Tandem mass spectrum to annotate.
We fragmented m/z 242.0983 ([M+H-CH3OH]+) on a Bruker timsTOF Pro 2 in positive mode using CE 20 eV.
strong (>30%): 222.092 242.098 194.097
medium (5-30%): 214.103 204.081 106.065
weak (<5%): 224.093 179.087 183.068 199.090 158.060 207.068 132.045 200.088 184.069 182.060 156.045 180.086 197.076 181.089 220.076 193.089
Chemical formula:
C16H16FNO2
Canonical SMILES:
COCc1cccc(NC(=O)Cc2ccccc2F)c1
